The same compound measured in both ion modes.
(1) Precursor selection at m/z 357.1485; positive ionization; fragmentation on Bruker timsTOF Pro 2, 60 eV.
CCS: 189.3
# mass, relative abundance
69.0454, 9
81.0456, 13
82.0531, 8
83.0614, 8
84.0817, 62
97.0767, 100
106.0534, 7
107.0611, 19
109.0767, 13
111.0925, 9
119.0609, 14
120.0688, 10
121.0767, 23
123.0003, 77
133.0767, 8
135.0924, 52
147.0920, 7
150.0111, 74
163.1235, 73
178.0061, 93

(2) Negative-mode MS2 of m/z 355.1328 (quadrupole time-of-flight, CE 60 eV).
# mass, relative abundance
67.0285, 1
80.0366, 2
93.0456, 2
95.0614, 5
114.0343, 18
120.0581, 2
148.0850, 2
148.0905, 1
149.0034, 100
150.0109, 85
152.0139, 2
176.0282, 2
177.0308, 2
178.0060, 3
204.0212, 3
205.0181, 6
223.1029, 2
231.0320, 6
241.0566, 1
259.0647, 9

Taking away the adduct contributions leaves 356.1412 from 357.1485 as [M+H]+, 356.1401 from 355.1328 as [M-H]-.
Q: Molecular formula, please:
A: C19H21ClN4O
Q: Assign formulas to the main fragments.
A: from the [M+H]+ precursor, 178.0061 C9H5ClNO+, 163.1235 C10H15N2+, 150.0111 C8H5ClN+, 97.0767 C5H9N2+, 84.0817 C5H10N+
Q: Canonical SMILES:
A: CCn1ccnc1C1CCCCN1C(=O)c1cc2cc(Cl)ccc2[nH]1
Q: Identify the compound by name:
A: 5-chloro-2-[2-(1-ethyl-1H-imidazol-2-yl)piperidine-1-carbonyl]-1H-indole
